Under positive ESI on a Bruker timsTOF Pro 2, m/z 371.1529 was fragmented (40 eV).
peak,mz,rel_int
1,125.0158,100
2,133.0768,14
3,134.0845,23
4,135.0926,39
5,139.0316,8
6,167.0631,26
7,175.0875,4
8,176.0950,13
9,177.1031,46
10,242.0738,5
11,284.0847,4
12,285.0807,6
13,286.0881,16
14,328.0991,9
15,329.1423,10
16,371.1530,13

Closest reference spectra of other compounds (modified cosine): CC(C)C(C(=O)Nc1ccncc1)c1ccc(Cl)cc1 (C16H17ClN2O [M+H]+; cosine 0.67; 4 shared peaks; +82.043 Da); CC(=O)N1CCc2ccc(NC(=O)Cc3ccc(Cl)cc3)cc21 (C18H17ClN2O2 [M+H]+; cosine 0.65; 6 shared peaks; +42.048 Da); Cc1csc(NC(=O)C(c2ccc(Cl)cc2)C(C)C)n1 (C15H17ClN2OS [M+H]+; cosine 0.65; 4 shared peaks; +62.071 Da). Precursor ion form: [M+H]+. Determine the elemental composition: C21H23ClN2O2. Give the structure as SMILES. CC(=O)N1CCc2cc(NC(=O)C(c3ccc(Cl)cc3)C(C)C)ccc21. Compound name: N-(1-acetyl-2,3-dihydro-1H-indol-5-yl)-2-(4-chlorophenyl)-3-methylbutanamide.
